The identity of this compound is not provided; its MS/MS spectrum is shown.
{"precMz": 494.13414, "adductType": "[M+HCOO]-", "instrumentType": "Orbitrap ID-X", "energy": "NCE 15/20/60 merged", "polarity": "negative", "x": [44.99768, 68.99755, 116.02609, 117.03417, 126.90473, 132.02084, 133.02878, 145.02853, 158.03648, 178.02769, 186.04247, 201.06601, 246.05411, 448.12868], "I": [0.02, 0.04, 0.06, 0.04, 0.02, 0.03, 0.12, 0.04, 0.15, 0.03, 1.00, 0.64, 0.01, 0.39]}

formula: C22H19F4N3O3
smiles: COc1ccc(-c2ccc(=O)n(CCCC(=O)Nc3ccc(F)c(C(F)(F)F)c3)n2)cc1
